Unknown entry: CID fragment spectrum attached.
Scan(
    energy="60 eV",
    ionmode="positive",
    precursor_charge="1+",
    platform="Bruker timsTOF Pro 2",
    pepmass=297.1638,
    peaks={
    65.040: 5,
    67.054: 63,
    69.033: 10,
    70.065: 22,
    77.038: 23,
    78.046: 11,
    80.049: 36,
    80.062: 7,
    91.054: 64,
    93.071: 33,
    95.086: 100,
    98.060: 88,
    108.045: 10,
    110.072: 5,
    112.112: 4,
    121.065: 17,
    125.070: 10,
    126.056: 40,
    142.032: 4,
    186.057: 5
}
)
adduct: [M+H]+
formula: C15H24N2O2S
smiles: O=C1CC(C(=O)N2CCSC3(CCCCC3)C2)CCN1
